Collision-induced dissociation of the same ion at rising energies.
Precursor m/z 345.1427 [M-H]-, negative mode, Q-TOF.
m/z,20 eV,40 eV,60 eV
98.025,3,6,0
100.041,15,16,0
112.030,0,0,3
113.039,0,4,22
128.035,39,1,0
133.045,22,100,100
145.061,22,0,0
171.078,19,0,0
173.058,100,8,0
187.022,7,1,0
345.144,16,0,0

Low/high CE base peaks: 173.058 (C9H8F3-) / 133.045 (C9H6F-).
MS2 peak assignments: 173.058 C9H8F3-, 171.078 C7H11N2O3-, 145.061 C5H9N2O3-, 133.045 C9H6F-, 128.035 C5H6NO3-, 100.041 C4H6NO2-
From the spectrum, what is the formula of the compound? C16H21F3N2O3
Can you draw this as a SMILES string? CC(NC(=O)NC1COCC1O)C(C)c1ccccc1C(F)(F)F
Which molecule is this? 3-(4-hydroxyoxolan-3-yl)-1-{3-[2-(trifluoromethyl)phenyl]butan-2-yl}urea
